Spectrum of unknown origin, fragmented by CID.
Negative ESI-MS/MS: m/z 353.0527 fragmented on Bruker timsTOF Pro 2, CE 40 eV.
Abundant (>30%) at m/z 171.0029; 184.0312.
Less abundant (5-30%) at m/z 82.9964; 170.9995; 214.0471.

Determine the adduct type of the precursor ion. [M-H]-. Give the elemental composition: C16H16ClFN2O2S. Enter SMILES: O=C(NCc1ccsc1)N1CCOC(c2ccc(F)c(Cl)c2)C1.
